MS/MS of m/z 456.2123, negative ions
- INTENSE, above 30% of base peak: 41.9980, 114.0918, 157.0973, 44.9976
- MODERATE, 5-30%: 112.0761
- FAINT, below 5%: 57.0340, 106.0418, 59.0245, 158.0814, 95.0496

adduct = [M+HCOO]-
formula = C23H29N3O4
fragments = 157.0973 C7H13N2O2-; 114.0918 C6H12NO-; 112.0761 C6H10NO-; 57.0340 C3H5O-; 44.9976 CHO2-; 41.9980 CNO-
rdbe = 11
smiles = COc1ccc(CCNC(=O)NC2CCCC(OC(=O)Nc3ccccc3)C2)cc1
instrument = Orbitrap ID-X
collision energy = NCE 60%
